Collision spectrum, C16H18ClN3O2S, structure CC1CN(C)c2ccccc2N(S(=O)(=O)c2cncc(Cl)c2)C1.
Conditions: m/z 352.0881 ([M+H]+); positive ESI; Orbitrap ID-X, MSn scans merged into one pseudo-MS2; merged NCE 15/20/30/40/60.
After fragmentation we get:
# Ion m/z	Relative intensity
133.0759	100
176.1308	98
65.0385	32
92.0494	28
134.0837	21
352.0879	15
174.1152	10
175.1231	8
118.0525	6
147.0916	6
173.1073	6
146.0837	4
132.0681	3
144.0807	3
131.0603	3
130.0650	2
